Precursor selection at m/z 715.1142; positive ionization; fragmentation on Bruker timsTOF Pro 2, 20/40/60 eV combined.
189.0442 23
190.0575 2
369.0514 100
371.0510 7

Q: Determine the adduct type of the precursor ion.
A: [2M+Na]+
Q: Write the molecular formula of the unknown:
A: C16H12ClFN4O2
Q: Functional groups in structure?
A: amide; aniline nitrogen; benzene ring; aryl fluoride; aryl chloride
Q: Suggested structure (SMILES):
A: NC(=O)c1cc(NCc2noc(-c3cccc(Cl)c3)n2)ccc1F
